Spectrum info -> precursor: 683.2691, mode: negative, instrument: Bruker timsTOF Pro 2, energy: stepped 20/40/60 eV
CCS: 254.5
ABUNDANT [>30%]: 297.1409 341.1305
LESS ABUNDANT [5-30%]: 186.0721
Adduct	[2M-H]-
Formula	C19H19FN2O3
Smiles	c1(C2CC2)cc(C(=O)N2CCCC(C(=O)O)C2)c2cc(F)ccc2n1
